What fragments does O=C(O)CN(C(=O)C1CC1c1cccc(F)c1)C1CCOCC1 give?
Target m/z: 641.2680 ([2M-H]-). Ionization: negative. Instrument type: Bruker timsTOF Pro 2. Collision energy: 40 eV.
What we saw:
# Peak m/z,I(rel),label
161.041,3,C10H6FO-
163.056,2,C10H8FO-
248.145,3,C15H19FNO-
276.140,18,C16H19FNO2-
320.131,100,C17H19FNO4-
